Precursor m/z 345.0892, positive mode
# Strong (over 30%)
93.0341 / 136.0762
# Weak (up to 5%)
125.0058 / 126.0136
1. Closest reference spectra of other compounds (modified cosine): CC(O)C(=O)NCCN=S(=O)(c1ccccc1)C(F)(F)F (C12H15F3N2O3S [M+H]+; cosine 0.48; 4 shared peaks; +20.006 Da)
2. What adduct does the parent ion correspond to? [M+H]+
3. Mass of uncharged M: 344.0806
4. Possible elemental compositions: C15H15F3N2O2S (+3.7 ppm), C13H19ClF2O6 (-5.5 ppm), C17H14ClFN4O (-6.1 ppm); 104 CHNOPSFCl formulas within 10 ppm
5. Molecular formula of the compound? C15H15F3N2O2S
6. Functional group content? amide; benzene ring; trifluoromethyl; alkyne
7. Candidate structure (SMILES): O=C(C#CC1CC1)NCCN=S(=O)(c1ccccc1)C(F)(F)F
8. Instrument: Bruker timsTOF Pro 2
9. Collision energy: 40 eV
10. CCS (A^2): 175.3
